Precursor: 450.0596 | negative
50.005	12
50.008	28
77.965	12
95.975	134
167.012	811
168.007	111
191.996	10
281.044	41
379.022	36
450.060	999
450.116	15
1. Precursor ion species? [M-H]-
2. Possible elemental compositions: C20H18ClNO9 (-0.3 ppm), C12H19Cl2F3N7O2P (+0.4 ppm), C14H19ClFN7O3S2 (+1.2 ppm), C13H18ClN7O7S (-1.8 ppm); 166 CHNOPSFCl formulas within 5 ppm
3. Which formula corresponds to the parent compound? C13H18ClN7O7S
4. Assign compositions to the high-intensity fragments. 379.022 C10H12ClN6O6S-; 95.975 H2NO3S-
5. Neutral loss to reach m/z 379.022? C3H5NO
6. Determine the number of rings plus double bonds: 8
7. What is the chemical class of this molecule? Nucleosides, nucleotides, and analogues / Purine nucleosides
8. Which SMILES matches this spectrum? O=C(NS(=O)(=O)OCC1OC(n2cnc3c(N)nc(Cl)nc32)C(O)C1O)C(C)N
9. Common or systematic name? Ascamycin
10. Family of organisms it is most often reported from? Streptomycetaceae
11. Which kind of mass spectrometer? Orbitrap ID-X
12. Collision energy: NCE 20
